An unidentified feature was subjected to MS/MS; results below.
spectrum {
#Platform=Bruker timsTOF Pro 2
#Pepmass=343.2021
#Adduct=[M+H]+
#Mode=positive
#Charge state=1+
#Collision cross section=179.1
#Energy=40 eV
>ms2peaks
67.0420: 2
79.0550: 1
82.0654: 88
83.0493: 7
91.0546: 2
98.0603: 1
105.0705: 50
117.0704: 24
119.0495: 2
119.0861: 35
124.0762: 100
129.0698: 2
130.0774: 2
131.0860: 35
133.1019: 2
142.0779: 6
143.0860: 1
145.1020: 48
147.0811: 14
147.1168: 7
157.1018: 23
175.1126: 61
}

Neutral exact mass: 342.1943
Precursor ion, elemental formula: C20H27N2O3+
Fragment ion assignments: 175.1126 C12H15O+; 145.1020 C11H13+; 124.0762 C7H10NO+; 105.0705 C8H9+; 82.0654 C5H8N+
How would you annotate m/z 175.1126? C12H15O+
Going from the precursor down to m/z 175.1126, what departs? C8H12N2O2
Determine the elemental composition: C20H26N2O3
Rings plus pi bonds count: 9
Detected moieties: amide; benzene ring
Name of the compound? N-[1-(3,5-dimethyl-1,2-oxazol-4-yl)ethyl]-4-(4-methylphenyl)oxane-4-carboxamide
Best-matching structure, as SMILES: Cc1ccc(C2(C(=O)NC(C)c3c(C)noc3C)CCOCC2)cc1
